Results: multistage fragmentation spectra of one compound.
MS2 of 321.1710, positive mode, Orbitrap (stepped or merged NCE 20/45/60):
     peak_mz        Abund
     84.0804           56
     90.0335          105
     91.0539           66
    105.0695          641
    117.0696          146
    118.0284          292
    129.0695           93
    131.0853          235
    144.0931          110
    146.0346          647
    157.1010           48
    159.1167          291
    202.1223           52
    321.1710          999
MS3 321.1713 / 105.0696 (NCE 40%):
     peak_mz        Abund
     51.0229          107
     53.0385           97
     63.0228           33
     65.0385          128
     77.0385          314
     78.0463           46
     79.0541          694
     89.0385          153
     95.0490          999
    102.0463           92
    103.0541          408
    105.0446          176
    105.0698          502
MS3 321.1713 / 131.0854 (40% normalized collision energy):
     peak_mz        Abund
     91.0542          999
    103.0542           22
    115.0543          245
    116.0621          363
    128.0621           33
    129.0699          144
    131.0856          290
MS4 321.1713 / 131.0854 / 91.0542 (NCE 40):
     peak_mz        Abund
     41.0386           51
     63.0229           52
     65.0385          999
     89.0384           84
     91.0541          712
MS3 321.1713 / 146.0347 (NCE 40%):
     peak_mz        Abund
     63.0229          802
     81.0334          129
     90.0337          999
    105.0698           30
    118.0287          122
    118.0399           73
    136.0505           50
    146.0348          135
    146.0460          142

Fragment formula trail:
C19H21N4O+, minus C11H12N4O gives C8H9+
C19H21N4O+, minus C9H10N4O gives C10H11+, minus C3H4 gives C7H7+
C19H21N4O+, minus C12H17N gives C7H4N3O+
{"adduct": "[M+H]+", "formula": "C19H20N4O", "smiles": "Cc1ccccc1C1CCN(C(=O)c2ccc3n[nH]nc3c2)CC1"}
